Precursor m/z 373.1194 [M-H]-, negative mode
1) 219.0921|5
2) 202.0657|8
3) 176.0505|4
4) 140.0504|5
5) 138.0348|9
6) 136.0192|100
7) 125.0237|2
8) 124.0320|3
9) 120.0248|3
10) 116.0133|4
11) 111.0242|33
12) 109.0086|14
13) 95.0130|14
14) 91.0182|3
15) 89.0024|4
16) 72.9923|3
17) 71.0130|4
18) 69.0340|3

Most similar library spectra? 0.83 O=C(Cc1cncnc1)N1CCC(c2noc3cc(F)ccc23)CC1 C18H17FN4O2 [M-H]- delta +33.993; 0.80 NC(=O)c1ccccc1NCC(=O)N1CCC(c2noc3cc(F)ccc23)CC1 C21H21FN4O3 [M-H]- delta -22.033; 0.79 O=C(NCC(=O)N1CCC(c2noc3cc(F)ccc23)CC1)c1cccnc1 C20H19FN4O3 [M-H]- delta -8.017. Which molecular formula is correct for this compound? C19H19FN2O5. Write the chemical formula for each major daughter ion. 140.0504 C10H6N-; 138.0348 C10H4N-; 95.0130 C5H3O2-. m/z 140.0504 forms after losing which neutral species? C9H12FNO5. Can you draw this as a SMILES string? o1c(CO)cc(=O)c(O)c1CN1CCC(c2noc3cc(F)ccc23)CC1. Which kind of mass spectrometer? Orbitrap ID-X. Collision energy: NCE 60.
